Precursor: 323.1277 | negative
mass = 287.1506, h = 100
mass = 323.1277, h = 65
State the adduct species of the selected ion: [M+Cl]-
So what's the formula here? C15H20N4O2
Q: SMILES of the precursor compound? Cc1nnc2ccc(C(=O)NC3CCOC(C)(C)C3)cn12
Instrument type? Orbitrap ID-X
CE: NCE 20%
